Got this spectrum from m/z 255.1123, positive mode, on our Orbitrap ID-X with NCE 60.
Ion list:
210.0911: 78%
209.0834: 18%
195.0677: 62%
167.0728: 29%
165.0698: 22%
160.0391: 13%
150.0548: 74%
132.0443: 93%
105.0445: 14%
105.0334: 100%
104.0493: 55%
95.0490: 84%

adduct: [M+H]+
neutral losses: CH3NO (formamide (or NH3 + CO)) to 210.0911
formula: C15H14N2O2
smiles: c1(C(=O)c2cccc(CC(N)=O)c2N)ccccc1
name: Nepafenac
